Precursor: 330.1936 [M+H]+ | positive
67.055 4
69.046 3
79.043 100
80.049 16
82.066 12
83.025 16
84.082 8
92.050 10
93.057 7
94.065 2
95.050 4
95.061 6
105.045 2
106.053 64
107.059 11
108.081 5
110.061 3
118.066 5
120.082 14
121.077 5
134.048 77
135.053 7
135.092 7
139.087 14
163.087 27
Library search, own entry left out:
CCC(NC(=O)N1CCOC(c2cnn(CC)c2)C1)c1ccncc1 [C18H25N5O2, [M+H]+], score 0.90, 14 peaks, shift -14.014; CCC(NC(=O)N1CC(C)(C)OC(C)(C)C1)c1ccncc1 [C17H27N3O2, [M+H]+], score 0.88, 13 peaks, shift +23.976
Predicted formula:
C17H23N5O2
Telltale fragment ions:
84.082 = tetrahydropyridinium (piperidine type)
SMILES:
CCC(NC(=O)N1CCCC(c2nc(C)no2)C1)c1ccncc1
MS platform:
Bruker timsTOF Pro 2
CE:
60 eV
Collision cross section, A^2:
178.9
